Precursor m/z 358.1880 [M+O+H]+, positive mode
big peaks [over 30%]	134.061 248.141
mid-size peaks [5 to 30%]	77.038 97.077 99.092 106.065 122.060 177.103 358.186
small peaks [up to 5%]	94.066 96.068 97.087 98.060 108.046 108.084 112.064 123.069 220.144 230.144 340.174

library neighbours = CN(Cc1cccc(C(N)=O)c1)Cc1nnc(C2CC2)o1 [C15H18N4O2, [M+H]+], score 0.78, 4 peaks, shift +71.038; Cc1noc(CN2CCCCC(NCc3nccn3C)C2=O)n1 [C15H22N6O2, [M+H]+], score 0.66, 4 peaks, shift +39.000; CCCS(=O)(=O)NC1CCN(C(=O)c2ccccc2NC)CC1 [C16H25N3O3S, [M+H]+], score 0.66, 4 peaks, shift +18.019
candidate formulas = C13H26F3N5S (-0.9 ppm), C18H23N5O2 (+1.9 ppm), C18H31NOS2 (+3.2 ppm); 33 CHNOPSFCl formulas within 10 ppm
formula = C18H23N5O2
precursor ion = C18H24N5O3+
smiles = Cc1cnccc1CC(=O)N1CCN(C)C(c2nc(C3CC3)no2)C1
instrument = Bruker timsTOF Pro 2
collision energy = 20/40/60 eV combined
ccs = 187.4
